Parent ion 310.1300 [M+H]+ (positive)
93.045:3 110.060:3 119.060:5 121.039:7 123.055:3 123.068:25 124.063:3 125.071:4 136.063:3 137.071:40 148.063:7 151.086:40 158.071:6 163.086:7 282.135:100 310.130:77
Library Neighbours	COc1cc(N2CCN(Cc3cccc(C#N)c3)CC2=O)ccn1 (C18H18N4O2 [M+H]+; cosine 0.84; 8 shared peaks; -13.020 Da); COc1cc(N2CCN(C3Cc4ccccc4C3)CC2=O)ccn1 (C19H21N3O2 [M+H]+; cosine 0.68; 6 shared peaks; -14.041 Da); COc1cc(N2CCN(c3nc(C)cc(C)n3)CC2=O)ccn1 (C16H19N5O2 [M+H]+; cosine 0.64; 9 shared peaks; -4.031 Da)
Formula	C16H15N5O2
Rdbe	12
Smiles	COc1cc(N2CCN(c3ccc(C#N)cn3)CC2=O)ccn1
Instrument	Orbitrap ID-X, MSn scans merged into one pseudo-MS2
Collision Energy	NCE 20/30/40/60 merged
